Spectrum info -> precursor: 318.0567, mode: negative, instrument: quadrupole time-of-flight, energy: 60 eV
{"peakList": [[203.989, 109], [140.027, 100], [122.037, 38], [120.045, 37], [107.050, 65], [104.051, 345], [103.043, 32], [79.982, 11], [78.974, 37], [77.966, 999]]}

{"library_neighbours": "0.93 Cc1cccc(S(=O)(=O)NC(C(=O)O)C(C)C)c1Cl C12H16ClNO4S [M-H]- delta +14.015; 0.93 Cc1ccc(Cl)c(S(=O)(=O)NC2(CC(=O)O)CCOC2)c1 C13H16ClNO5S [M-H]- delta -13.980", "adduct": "[M-H]-", "neutral_mass": "319.0645", "formula": "C13H18ClNO4S", "fragments": "203.989 C7H7ClNO2S-; 78.974 HNO2S-; 77.966 NO2S-", "smiles": "Cc1cccc(S(=O)(=O)NC(CC(C)C)C(=O)O)c1Cl"}
